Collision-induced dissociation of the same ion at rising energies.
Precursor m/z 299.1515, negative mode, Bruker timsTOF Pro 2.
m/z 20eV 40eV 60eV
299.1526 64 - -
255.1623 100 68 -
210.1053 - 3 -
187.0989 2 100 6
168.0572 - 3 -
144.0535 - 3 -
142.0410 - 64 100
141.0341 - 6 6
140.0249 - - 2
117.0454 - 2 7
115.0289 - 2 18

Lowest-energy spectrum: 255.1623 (C15H19N4-) on top. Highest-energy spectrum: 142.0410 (C8H4N3-) on top.
Which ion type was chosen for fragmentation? [M-H]-
Top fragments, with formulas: 255.1623 C15H19N4-; 187.0989 C10H11N4-; 142.0410 C8H4N3-
Which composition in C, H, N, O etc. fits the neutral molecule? C16H20N4O2
Enter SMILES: CN(C)c1nc(N2CCCC(C(=O)O)C2)nc2ccccc12
